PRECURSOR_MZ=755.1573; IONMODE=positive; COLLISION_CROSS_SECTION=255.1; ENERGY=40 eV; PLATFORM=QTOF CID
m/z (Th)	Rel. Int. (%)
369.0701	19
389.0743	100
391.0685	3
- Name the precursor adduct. [2M+Na]+
- MONOISOTOPIC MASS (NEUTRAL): 366.0850
- Deduce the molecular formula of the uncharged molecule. C17H16F2N2O3S
